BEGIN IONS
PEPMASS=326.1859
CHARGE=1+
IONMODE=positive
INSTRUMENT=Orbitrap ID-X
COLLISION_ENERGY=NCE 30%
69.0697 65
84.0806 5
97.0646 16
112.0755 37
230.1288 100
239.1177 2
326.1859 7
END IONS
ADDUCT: [M+H]+
NEUTRAL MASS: 325.1790
FORMULA: C19H23N3O2
FRAGMENTS: 230.1288 C13H16N3O+; 112.0755 C6H10NO+; 69.0697 C5H9+
SMILES: O=C(C1CCCC1)N1CCC(c2noc(-c3ccccc3)n2)CC1
NAME: 1-CYCLOPENTANECARBONYL-4-(5-PHENYL-1,2,4-OXADIAZOL-3-YL)PIPERIDINE
